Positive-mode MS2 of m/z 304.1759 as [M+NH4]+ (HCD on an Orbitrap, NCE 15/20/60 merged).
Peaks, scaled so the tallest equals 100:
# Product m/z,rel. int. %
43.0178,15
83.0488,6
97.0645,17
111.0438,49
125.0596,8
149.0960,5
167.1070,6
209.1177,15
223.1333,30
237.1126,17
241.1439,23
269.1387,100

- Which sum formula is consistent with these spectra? C14H22O6
- Give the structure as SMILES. CCC(C)(C(=O)CC1C(=O)OC(C)(O)C1C)C(=O)OC
- Structure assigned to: methyl 2-ethyl-4-[(3R,4R,5S)-5-hydroxy-4,5-dimethyl-2-oxooxolan-3-yl]-2-methyl-3-oxobutanoate
- Anyone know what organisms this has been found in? Curvularia spicifera
